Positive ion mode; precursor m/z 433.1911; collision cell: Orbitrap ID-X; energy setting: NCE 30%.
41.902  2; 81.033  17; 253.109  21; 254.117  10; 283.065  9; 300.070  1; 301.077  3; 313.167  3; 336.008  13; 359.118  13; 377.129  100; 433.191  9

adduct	[M+H]+
formula	C21H28N4O4S
fragments	377.129 C17H21N4O4S+; 359.118 C17H19N4O3S+; 253.109 C14H13N4O+
neutral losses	C4H8 (butene) to 377.129
smiles	COCCOc1cc2nccc(Nc3n[nH]c(C)c3C)c2cc1S(=O)(=O)C(C)(C)C
name	RIP2 kinase inhibitor 2
